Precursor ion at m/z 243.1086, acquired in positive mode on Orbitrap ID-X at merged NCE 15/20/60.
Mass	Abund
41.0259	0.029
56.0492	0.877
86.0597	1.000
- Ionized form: [M]+
- Formula: C9H15N4O4+
- Class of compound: Organoheterocyclic compounds > Oxazinanes > Morpholines
- Detected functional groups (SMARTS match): carbamate; morpholine
- Which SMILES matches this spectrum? CCOC(=O)Nc1c[n+](N2CCOCC2)no1
- What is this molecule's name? molsidomine
